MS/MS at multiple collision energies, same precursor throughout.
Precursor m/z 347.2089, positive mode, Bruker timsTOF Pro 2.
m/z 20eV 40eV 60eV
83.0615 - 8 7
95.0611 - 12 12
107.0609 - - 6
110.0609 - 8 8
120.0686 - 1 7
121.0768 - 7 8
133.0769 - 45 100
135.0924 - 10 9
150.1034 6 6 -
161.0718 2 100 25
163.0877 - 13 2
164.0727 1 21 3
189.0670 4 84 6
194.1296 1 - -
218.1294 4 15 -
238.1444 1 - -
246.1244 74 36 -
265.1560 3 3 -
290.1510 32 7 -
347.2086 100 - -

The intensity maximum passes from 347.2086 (C18H27N4O3+) at low energy to 133.0769 (C8H9N2+) at high energy.
1. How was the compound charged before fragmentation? [M+H]+
2. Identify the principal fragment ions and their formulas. 290.1510 C15H20N3O3+; 246.1244 C13H16N3O2+; 218.1294 C12H16N3O+; 189.0670 C10H9N2O2+; 164.0727 C9H10NO2+; 163.0877 C9H11N2O+; 161.0718 C9H9N2O+; 133.0769 C8H9N2+
3. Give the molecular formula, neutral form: C18H26N4O3
4. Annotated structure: Cn1ccnc1C1C(C(=O)N2CCCCCO2)CCC(=O)N1C1CC1
